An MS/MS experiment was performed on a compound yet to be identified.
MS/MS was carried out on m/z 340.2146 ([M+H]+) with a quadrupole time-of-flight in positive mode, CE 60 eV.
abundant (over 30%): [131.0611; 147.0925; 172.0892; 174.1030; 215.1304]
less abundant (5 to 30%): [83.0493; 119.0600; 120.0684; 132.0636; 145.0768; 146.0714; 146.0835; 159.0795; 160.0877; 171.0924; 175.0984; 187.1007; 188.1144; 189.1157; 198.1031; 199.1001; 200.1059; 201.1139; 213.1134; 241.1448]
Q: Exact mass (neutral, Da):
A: 339.2059
Q: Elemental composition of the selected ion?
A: C19H26N5O+
Q: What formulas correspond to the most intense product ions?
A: 215.1304 C12H15N4+; 174.1030 C10H12N3+; 172.0892 C10H10N3+; 147.0925 C9H11N2+; 131.0611 C8H7N2+
Q: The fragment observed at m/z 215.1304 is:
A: C12H15N4+
Q: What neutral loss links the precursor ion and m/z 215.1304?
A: C7H11NO
Q: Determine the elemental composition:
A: C19H25N5O
Q: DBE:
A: 10
Q: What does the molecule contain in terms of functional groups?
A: amide, aniline nitrogen, pyridine, piperazine, pyrazole
Q: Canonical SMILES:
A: Cc1cc(C)n(-c2ccc(N3CCN(C(=O)C4CC4C)CC3)nc2)n1
